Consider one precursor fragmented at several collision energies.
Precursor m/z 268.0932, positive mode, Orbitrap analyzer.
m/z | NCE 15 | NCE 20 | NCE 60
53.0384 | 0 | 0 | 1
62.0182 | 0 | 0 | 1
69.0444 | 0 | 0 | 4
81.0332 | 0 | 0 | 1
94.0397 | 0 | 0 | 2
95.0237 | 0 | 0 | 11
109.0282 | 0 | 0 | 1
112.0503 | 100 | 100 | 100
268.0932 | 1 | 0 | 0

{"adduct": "[M+H]+", "fragments": "112.0503 C4H6N3O+; 95.0237 C4H3N2O+", "formula": "C11H13N3O5", "class": "Nucleosides, nucleotides, and analogues / Pyrimidine nucleosides", "smiles": "C#CC1(O)C(CO)OC(n2ccc(N)nc2=O)C1O", "name": "ethynylcytidine"}
